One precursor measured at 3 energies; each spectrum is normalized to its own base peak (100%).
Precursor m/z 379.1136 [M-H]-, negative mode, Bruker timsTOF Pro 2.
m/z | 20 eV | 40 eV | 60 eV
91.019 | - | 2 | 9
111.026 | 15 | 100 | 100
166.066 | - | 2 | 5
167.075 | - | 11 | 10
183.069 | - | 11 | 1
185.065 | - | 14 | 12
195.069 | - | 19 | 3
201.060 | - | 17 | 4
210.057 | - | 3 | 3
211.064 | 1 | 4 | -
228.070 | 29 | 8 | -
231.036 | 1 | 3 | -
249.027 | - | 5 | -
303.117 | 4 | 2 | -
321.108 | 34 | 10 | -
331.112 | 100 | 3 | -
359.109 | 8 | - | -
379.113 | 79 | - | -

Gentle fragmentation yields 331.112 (C17H19N2O3S-) as the main ion, while stronger fragmentation makes 111.026 (C6H4FO-) the main ion.
Label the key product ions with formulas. 331.112 C17H19N2O3S-; 321.108 C16H18FN2O2S-; 111.026 C6H4FO-. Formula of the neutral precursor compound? C18H21FN2O4S. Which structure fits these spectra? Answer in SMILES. CCN(CC)S(=O)(=O)c1ccc(NC(=O)COc2ccccc2F)cc1.
